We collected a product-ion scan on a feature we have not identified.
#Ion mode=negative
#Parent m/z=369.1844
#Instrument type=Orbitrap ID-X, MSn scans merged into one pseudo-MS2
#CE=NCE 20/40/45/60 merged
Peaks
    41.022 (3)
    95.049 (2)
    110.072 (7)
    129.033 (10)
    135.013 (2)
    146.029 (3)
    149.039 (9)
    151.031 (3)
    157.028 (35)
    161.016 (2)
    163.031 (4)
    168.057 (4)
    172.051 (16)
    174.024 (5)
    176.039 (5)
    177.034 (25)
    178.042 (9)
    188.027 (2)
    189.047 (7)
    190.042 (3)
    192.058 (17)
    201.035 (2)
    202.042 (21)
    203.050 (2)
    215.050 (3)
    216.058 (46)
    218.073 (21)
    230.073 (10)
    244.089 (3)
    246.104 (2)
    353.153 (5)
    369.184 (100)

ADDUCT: [M-H]-
FORMULA: C19H23FN6O
SMILES: COc1ccc2c(NC3CCCN(c4cc(C)nn4C)C3)ncnc2c1F
